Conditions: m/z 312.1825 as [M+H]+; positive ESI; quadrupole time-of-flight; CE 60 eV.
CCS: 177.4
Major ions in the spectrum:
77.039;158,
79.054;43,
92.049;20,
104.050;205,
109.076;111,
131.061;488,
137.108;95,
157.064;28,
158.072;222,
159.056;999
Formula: C17H21N5O
Name: N-[3-(3,5-dimethyl-1H-pyrazol-1-yl)propyl]-7-methylimidazo[1,2-a]pyridine-2-carboxamide
Smiles: Cc1ccn2cc(C(=O)NCCCn3nc(C)cc3C)nc2c1
